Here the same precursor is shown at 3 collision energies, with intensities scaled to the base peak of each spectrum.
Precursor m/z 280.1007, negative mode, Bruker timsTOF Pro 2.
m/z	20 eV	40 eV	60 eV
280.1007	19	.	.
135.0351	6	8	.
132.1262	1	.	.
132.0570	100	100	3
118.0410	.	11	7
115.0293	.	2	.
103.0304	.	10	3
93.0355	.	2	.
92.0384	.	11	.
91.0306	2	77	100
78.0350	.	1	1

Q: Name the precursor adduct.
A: [M-H]-
Q: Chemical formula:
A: C15H12FN5
Q: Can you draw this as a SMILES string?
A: N#Cc1c(F)cccc1NCCc1nnc2ccccn12
